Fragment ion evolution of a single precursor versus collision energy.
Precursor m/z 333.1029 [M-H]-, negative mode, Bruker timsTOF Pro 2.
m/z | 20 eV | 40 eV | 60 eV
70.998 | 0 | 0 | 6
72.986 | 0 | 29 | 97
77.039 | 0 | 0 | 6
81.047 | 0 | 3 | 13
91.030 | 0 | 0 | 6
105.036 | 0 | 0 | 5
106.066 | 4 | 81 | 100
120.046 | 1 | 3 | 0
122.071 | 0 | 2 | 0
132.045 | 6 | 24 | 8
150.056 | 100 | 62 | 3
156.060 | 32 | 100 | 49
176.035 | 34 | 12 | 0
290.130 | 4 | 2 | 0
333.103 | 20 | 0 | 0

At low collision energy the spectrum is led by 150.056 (C8H8NO2-); at high energy, 106.066 (C7H8N-) takes over.
1. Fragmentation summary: 176.035 C9H6NO3-; 156.060 C6H10N3S-; 150.056 C8H8NO2-; 132.045 C8H6NO-; 106.066 C7H8N-
2. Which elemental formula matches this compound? C15H18N4O3S
3. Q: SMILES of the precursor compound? CC(C)(C)c1nnc(NC(=O)NCc2cccc(C(=O)O)c2)s1
4. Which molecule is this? 3-({[(5-tert-butyl-1,3,4-thiadiazol-2-yl)carbamoyl]amino}methyl)benzoic acid
